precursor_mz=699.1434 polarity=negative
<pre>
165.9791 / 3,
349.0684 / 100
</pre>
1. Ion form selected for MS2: [2M-H]-
2. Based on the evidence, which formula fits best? C16H18N2O3S2
3. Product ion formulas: 349.0684 C16H17N2O3S2-; 165.9791 C7H4NS2-
4. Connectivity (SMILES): O=C(O)CCC1CCCN(C(=O)c2cnc(-c3ccsc3)s2)C1
5. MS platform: Bruker timsTOF Pro 2
6. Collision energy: 40 eV
7. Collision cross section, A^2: 244.3
